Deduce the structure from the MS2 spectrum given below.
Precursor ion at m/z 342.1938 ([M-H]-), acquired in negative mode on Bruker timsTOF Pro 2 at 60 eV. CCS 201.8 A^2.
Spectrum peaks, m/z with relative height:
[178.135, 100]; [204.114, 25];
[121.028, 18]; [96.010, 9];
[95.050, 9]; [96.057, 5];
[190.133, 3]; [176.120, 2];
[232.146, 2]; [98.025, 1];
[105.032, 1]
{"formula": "C18H25N5O2", "groups": "amide, pyrazole", "smiles": "O=C(CCc1nc(C2CC2)no1)Nc1cc(CC2CCCCC2)n[nH]1"}
